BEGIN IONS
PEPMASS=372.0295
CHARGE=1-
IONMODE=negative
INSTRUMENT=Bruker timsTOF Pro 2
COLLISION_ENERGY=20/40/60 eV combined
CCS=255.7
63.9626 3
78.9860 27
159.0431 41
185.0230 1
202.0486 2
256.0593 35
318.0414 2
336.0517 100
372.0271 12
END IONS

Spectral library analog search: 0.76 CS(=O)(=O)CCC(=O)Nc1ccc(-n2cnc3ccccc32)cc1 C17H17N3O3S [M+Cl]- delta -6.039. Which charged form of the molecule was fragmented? [M+Cl]-. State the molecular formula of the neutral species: C13H14F3NO4S. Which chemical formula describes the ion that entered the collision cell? C13H14ClF3NO4S-. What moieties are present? amide; sulfone; alcohol; benzene ring; trifluoromethyl. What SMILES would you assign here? O=C(Cc1ccc(C(F)(F)F)cc1)NC1CS(=O)(=O)CC1O.
